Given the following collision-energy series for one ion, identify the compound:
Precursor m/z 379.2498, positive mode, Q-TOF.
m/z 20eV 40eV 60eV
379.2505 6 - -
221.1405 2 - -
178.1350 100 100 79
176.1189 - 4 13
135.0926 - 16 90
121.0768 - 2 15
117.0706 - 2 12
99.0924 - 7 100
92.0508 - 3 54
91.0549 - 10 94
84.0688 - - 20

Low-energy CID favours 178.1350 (C10H16N3+), whereas high-energy CID favours 99.0924 (C5H11N2+).
Adduct: [M+H]+
Formula: C23H30N4O
Smiles: O=C(NC(CC1CCC1)c1ccccc1)N1CCN(Cc2ccccn2)CC1
